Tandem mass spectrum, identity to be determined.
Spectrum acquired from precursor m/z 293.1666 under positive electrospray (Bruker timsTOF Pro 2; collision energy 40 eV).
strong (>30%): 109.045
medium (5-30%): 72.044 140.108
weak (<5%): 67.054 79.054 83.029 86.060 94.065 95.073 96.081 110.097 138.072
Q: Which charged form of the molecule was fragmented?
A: [M+H]+
Q: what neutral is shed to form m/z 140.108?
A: C8H8FNO
Q: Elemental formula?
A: C16H21FN2O2
Q: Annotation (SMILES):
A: O=C(CN1CCOC(C2CC2)C1)NCc1ccccc1F
Q: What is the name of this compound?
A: 2-(2-cyclopropylmorpholin-4-yl)-N-[(2-fluorophenyl)methyl]acetamide
